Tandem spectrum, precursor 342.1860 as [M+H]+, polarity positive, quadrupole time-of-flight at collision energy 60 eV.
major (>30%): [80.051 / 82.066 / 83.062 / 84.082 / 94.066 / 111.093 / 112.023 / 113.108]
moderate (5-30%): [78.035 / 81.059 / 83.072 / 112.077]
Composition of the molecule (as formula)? C16H27N3O3S. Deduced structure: CCCCS(=O)(=O)N1CCC(c2nc(C3CCCC3)no2)CC1.
